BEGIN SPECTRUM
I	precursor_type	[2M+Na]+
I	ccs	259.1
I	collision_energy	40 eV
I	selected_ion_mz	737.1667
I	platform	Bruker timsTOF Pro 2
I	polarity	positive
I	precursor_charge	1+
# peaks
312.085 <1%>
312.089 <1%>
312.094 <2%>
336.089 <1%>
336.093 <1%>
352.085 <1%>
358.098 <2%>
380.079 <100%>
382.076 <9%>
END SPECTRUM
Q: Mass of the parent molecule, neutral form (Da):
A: 357.0882
Q: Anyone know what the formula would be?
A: C15H19NO7S
Q: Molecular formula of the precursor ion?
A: C30H38N2NaO14S2+
Q: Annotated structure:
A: COCC1(C(=O)O)CCCN1S(=O)(=O)c1cccc2c1OCCO2
